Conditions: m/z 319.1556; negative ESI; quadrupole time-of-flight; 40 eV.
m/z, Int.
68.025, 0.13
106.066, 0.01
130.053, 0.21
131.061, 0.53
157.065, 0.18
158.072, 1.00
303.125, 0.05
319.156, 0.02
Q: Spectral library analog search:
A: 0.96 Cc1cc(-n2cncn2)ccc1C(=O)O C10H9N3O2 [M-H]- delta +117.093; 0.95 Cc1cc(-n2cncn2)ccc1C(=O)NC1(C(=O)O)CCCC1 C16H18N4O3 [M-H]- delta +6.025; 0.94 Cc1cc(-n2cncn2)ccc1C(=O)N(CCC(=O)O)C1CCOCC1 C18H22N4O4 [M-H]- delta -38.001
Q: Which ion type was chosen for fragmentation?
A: [M-H]-
Q: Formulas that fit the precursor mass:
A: C11H21F5N4O (-2.1 ppm), C19H20N4O (-2.6 ppm), C16H29FOS2 (-4.7 ppm), C9H23F3N6OS (+7.1 ppm); 32 CHNOPSFCl formulas within 10 ppm
Q: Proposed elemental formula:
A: C19H20N4O
Q: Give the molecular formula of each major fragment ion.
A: 303.125 C18H15N4O-; 158.072 C9H8N3-; 68.025 C2H2N3-
Q: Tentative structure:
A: Cc1cc(-n2cncn2)ccc1C(=O)Nc1ccc(C(C)C)cc1
